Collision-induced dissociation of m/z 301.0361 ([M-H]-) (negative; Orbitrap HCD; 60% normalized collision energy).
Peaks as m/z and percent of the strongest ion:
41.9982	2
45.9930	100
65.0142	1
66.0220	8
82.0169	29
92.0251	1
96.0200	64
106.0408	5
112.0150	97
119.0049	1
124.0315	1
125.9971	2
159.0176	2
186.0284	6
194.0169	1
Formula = C8H7F5N4O3
Class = Organic nitro compounds
Smiles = O=C(Cn1ccnc1[N+](=O)[O-])NCC(F)(F)C(F)(F)F
Name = EF-5
